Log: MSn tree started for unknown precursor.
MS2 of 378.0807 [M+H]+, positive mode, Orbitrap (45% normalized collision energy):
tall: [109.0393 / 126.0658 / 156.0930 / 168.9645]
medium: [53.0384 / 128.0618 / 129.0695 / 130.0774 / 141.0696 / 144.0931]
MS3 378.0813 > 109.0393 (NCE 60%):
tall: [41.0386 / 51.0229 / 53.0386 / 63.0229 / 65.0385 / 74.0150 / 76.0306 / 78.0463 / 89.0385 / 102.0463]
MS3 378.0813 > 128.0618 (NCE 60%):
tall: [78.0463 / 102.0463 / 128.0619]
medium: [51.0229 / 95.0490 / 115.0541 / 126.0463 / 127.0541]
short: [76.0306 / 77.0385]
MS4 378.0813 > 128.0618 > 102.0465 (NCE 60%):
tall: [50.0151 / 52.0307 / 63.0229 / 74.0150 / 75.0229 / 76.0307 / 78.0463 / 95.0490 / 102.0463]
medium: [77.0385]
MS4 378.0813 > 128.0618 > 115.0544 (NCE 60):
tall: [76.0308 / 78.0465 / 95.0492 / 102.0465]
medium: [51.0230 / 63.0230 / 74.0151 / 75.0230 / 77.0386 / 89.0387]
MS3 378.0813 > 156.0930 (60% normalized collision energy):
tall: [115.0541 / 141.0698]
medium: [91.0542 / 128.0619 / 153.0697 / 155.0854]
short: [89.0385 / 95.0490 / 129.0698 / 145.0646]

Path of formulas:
C17H21BrN3O2+ -(C12H16BrNO)-> C5H5N2O+
C17H21BrN3O2+ -(C5H9BrN3O2)-> C12H12+
What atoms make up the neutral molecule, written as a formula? C17H20BrN3O2. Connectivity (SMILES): Brc1cccc(C2(CNc3nnc(C4CC4)o3)CCOCC2)c1.
